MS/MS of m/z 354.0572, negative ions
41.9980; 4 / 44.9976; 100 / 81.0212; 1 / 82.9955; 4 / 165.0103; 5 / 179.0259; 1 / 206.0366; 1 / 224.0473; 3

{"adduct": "[M+HCOO]-", "formula": "C15H16ClNO2S", "fragments": "224.0473 C11H11ClNO2-; 82.9955 C4H3S-; 41.9980 CNO-", "smiles": "O=C(CCc1cccc(Cl)c1)NCC(O)c1cccs1", "instrument": "Orbitrap ID-X", "collision_energy": "NCE 60"}
